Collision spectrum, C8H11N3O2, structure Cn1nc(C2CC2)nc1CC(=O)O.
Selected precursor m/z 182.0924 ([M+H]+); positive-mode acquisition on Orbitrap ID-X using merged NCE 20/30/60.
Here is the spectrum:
- ABUNDANT, above 30% of base peak: 136.087, 182.092
- LESS ABUNDANT, 5-30%: 68.049, 94.065, 95.060, 96.068
- LOW ABUNDANCE, below 5%: 41.038, 42.034, 67.041, 69.044
